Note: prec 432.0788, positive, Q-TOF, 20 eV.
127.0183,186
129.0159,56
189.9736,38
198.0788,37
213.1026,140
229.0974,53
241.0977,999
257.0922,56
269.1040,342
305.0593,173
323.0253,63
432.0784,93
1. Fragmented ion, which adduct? [M+H]+
2. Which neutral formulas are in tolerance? C20H18ClN3O4S (+2.0 ppm), C23H15Cl2N5 (+2.5 ppm), C10H21ClF3N5O4S2 (+9.2 ppm); 288 CHNOPSFCl formulas within 10 ppm
3. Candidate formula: C20H18ClN3O4S
4. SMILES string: Cc1ccc(NC(=O)c2cc(C3CC3)on2)cc1S(=O)(=O)Nc1ccccc1Cl
5. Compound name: N-{3-[(2-chlorophenyl)sulfamoyl]-4-methylphenyl}-5-cyclopropyl-1,2-oxazole-3-carboxamide
